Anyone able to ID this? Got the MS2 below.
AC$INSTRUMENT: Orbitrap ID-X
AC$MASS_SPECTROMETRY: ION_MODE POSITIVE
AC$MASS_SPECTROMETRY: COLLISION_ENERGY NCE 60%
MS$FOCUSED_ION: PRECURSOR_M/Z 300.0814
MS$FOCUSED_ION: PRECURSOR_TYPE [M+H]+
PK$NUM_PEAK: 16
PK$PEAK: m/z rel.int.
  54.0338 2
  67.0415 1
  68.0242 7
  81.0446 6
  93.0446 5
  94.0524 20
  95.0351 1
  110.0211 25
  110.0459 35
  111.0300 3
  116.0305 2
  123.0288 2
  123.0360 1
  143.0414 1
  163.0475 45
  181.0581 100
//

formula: C10H8F3N7O
smiles: FC(F)(F)Cn1ccc(Cc2nc(-c3ncn[nH]3)no2)n1
